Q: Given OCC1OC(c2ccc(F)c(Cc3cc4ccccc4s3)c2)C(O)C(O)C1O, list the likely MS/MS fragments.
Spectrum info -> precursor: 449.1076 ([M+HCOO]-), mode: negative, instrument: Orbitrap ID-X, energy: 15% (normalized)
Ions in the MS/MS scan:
#m/z	RelativeIntensity
44.9977	999
325.0692	44
403.1008	220
449.1063	142
